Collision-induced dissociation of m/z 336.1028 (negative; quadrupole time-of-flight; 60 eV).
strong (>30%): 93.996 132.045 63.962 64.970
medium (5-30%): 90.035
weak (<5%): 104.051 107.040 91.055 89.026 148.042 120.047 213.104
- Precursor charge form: [M-H]-
- exact_mass_neutral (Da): 337.1096
- Elemental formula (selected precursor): C15H18N3O4S-
- Give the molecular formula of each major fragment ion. 132.045 C8H6NO-; 104.051 C7H6N-; 93.996 CH4NO2S-; 90.035 C6H4N-; 64.970 HO2S-; 63.962 O2S-
- Peak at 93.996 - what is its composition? CH4NO2S-
- Anyone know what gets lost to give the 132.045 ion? C7H12N2O3S
- Elemental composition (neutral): C15H19N3O4S
- Calculate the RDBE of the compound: 8
- Present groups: amide; sulfonamide; pyridine; piperidine; furan
- Tentative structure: CNS(=O)(=O)C1CCCN(C(=O)c2cc3nc(C)ccc3o2)C1
